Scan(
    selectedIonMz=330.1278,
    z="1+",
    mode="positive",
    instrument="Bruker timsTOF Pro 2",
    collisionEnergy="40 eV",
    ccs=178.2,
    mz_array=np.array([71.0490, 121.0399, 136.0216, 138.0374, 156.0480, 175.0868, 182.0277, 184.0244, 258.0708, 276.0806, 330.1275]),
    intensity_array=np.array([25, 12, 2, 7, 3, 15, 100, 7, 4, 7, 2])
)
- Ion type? [M+H]+
- What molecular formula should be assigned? C17H19N3O2S
- Key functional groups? amide; pyridine; thiazole
- Output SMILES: O=C(c1csc(C2CCCO2)n1)N(CC1CC1)c1cccnc1
- What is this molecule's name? N-(cyclopropylmethyl)-2-(oxolan-2-yl)-N-(pyridin-3-yl)-1,3-thiazole-4-carboxamide
